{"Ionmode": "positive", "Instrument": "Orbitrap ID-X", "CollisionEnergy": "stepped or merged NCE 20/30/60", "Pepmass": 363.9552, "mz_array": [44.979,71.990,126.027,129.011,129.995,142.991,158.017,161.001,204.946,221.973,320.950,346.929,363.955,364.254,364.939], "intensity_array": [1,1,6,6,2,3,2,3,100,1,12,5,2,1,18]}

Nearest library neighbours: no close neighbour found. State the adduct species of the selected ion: [M+H]+. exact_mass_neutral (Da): 362.9489. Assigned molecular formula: C11H8BrF2N3O2S. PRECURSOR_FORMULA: C11H9BrF2N3O2S+. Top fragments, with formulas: 320.950 C10H8BrF2N2OS+; 204.946 C7H4BrF2+; 129.011 C4H5N2OS+. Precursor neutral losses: CHNO (isocyanic acid) to 320.950. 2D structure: s1nc(OCc2c(F)cc(Br)cc2F)c(C(N)=O)c1N. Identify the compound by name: 5-Amino-3-((4-bromo-2,6-difluorobenzyl)oxy)isothiazole-4-carboxamide.
